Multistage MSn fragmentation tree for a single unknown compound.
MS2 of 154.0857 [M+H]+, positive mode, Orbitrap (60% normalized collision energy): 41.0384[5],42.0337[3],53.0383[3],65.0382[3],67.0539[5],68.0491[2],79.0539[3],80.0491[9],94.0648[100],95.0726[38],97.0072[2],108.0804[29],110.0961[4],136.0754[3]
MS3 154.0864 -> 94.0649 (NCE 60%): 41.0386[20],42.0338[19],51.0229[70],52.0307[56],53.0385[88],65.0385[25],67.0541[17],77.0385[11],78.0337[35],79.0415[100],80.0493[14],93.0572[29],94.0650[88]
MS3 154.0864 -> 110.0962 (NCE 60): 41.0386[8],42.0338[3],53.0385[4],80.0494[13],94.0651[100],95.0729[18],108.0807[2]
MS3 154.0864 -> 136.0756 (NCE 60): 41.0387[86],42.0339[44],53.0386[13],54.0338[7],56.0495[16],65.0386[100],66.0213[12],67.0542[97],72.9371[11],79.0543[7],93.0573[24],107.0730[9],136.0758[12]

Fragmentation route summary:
C8H12NO2+ -(C2H4O2)-> C6H8N+
C8H12NO2+ -(CO2)-> C7H12N+
C8H12NO2+ -(H2O)-> C8H10NO+
Q: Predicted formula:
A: C8H11NO2
Q: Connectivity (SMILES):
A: Cc1cc(C(=O)O)c(C)n1C
